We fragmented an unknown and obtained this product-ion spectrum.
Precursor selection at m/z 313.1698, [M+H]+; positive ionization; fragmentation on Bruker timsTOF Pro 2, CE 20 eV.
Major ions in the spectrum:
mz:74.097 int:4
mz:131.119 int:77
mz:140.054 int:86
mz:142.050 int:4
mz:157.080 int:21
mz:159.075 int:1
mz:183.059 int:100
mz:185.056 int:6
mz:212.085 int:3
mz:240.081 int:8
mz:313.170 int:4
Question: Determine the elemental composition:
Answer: C14H24N4O2S
Question: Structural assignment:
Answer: CCC(NC(=O)NCC(=O)NCC(C)C)c1nc(C)cs1
